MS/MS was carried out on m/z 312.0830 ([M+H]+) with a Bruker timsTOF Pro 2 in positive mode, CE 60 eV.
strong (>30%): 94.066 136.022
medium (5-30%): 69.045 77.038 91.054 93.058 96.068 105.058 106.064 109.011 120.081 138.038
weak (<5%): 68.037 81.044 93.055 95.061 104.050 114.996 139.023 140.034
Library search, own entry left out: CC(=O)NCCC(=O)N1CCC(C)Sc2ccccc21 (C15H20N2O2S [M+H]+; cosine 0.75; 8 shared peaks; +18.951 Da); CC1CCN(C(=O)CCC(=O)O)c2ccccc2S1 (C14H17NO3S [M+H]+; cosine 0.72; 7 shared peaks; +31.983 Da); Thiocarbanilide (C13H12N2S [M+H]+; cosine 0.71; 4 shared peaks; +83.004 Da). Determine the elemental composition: C13H17N3O2S2. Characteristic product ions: 77.038 = phenyl. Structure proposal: c1(N(C)S(=O)(=O)c2cnn(CC)c2)ccccc1SC. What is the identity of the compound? 1-ethyl-N-methyl-N-[2-(methylsulfanyl)phenyl]-1H-pyrazole-4-sulfonamide.
